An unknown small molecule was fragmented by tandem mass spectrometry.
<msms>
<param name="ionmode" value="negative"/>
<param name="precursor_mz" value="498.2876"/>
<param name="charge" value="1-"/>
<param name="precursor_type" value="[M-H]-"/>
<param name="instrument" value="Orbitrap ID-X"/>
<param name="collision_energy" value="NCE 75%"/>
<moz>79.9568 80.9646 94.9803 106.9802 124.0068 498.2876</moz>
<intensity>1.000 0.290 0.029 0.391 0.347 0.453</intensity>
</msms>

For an [M-H]- ion, the uncharged species has mass 498.2876 + 1.0073 = 499.2949 Da.
Elemental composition C26H45NO6S (-3.8 ppm, RDBE 5), picked from 50 formulas within 5 ppm.
Identify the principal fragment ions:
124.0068 C2H6NO3S-, loss of C24H38O3; taurine
106.9802 C2H3O3S-, loss of C24H41NO3
80.9646 HO3S-, loss of C26H43NO3
79.9568 O3S-, loss of C26H44NO3; SO3 radical anion
Each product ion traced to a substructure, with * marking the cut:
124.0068 *NCCS(=O)(=O)O
106.9802 *CCS(=O)(=O)O
80.9646 *S(=O)(=O)O
79.9568 *S(=O)(=O)O
Note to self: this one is CC(CCC(=O)NCCS(=O)(=O)O)C1CCC2C3C(O)CC4CC(O)CCC4(C)C3CCC12C, C26H45NO6S.
Name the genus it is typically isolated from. Homo
